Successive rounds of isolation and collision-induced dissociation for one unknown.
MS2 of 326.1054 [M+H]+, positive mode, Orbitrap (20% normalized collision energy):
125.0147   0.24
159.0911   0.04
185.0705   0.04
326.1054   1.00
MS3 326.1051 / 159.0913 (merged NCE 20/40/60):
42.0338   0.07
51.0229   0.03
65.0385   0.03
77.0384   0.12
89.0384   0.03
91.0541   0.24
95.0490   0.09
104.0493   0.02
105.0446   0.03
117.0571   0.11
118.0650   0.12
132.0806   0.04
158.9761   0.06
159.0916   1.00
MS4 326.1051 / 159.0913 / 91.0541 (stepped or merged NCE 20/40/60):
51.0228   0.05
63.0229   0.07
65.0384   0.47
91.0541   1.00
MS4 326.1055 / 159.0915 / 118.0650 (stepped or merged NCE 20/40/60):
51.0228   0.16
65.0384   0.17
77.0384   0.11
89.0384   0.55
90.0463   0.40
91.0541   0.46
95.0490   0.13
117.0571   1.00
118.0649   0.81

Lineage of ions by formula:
C18H17ClN3O+, minus C8H6ClNO gives C10H11N2+, minus C3H4N2 gives C7H7+
C18H17ClN3O+, minus C8H6ClNO gives C10H11N2+, minus C2H3N gives C8H8N+
Formula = C18H16ClN3O
Smiles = O=C(NCc1ccc(Cl)cc1)c1cc(C)nn1-c1ccccc1
Name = N-[(4-CHLOROPHENYL)METHYL]-3-METHYL-1-PHENYL-1H-PYRAZOLE-5-CARBOXAMIDE
